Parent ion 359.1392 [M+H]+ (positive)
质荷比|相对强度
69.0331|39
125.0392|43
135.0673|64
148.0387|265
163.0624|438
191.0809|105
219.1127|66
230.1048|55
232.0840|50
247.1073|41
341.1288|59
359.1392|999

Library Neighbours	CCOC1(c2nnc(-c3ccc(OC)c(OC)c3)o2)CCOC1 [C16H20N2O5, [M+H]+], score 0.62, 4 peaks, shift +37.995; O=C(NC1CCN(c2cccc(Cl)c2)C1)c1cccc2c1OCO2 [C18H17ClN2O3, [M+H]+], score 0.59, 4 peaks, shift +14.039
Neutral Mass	358.1329
Formula	C19H19FN2O4
Name	2-(2-fluorophenoxy)-N-[4-methoxy-3-(2-oxopyrrolidin-1-yl)phenyl]acetamide
Smiles	COc1ccc(NC(=O)COc2ccccc2F)cc1N1CCCC1=O
Instrument	Orbitrap ID-X
Collision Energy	stepped or merged NCE 20/45/60
